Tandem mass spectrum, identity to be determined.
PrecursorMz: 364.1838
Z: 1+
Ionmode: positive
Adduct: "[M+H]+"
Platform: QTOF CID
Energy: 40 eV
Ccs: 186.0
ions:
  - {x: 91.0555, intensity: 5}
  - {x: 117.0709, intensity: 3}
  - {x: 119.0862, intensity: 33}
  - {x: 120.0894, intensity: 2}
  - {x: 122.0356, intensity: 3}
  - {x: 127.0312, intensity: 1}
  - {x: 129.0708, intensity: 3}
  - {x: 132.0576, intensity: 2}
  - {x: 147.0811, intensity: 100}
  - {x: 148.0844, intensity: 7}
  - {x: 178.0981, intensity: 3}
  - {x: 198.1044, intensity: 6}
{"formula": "C19H23F2N3O2", "smiles": "c1(C(F)F)c(C(=O)NC2CCOc3c(C)cccc32)cnn1CC(C)C"}
